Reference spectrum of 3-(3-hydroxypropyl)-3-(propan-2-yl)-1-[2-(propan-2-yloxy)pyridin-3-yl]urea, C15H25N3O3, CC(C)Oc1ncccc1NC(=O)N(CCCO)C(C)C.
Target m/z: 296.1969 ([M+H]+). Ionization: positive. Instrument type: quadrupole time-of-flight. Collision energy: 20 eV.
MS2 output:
Product m/z	intensity	label
254.1503	4.6	C12H20N3O3+
179.0819	6.1	C9H11N2O2+
144.1023	49.1	C7H14NO2+
137.0348	40.1	C6H5N2O2+
118.1231	100.0	C6H16NO+
116.0712	4.3
111.0557	20.0	C5H7N2O+
102.0554	9.5	C4H8NO2+
CCS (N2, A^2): 170.9
